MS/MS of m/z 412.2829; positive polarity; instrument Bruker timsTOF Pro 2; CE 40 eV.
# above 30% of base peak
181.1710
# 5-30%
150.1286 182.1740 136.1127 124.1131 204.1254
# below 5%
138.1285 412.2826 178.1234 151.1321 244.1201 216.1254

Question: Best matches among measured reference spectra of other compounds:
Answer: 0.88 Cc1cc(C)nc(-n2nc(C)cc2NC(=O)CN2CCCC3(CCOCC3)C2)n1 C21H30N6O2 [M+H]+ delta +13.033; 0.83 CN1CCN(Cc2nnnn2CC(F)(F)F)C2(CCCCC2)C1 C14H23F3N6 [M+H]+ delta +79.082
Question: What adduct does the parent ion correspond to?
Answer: [M+H]+
Question: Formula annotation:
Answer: C22H33N7O
Question: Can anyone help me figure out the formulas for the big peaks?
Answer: 181.1710 C11H21N2+; 150.1286 C10H16N+; 136.1127 C9H14N+
Question: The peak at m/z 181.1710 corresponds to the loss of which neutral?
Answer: C11H13N5O
Question: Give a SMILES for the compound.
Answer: Cc1cc(C)nc(-n2nc(C)cc2NC(=O)CN2CCCC3(CCN(C)CC3)C2)n1
